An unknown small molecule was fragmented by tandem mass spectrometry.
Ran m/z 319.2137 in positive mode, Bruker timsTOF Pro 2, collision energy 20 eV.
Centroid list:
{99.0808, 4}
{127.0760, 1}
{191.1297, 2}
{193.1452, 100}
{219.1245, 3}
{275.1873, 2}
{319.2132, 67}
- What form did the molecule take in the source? [M+H]+
- Calculate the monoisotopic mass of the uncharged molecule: 318.2056
- Best-matching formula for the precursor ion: C17H27N4O2+
- What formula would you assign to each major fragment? 219.1245 C11H15N4O+; 193.1452 C10H17N4+; 99.0808 C6H11O+
- m/z 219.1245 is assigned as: C11H15N4O+
- m/z 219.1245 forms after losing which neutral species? C6H12O
- Neutral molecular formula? C17H26N4O2
- Total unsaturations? 7
- Does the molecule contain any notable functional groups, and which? amide, piperazine, pyrazole
- What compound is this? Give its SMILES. CC1OCCCC1C(=O)N1CCN(c2cc(C3CC3)n[nH]2)CC1
